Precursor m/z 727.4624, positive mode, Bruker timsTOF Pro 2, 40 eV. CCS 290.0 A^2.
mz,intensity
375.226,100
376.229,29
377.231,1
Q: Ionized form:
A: [2M+Na]+
Q: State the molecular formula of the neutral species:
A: C19H32N2O4
